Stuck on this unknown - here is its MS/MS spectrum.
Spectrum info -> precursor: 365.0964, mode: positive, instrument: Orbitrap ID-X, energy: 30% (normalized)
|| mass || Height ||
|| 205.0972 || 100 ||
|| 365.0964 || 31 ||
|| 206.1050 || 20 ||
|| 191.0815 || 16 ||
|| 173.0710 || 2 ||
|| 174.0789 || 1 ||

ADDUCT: [M+H]+
NEUTRAL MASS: 364.0893
PRECURSOR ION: C17H18FN2O4S+
FORMULA: C17H17FN2O4S
RDBE: 10
GROUPS: lactam; methoxy; aniline nitrogen; sulfonamide; benzene ring; aryl fluoride
SMILES: COc1ccc(NS(=O)(=O)c2ccccc2F)cc1N1CCCC1=O
